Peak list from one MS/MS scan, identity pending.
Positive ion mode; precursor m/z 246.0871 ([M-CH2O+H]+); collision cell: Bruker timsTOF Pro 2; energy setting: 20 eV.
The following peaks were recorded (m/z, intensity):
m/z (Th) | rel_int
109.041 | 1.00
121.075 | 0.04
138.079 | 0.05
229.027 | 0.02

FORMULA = C13H13N3O4
SMILES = Cc1ncc(C(=O)N2CCc3occc3C2C(=O)O)[nH]1
